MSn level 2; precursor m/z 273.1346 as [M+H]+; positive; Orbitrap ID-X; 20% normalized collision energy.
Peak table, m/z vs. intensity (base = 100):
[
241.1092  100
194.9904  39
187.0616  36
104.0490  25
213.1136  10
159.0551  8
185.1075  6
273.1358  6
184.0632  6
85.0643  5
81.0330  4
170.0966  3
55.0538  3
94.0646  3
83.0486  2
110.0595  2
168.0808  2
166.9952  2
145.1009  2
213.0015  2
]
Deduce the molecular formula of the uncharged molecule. C14H16N4O2
Deduced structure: COC(C(=O)Nc1cn(-c2ccccc2)nn1)C1CC1
